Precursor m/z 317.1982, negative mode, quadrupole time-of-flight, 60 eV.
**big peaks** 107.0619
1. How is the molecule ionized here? [M-H]-
2. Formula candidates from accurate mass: C17H26N4O2 (-0.3 ppm), C12H27ClN8 (+2.4 ppm), C15H31N2O3P (-5.5 ppm), C16H31ClN2O2 (-6.1 ppm); 13 CHNOPSFCl formulas within 10 ppm
3. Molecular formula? C17H26N4O2
4. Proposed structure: Cc1cc(NC(=O)NC2CCN(C(=O)CC(C)C)CC2)ccn1
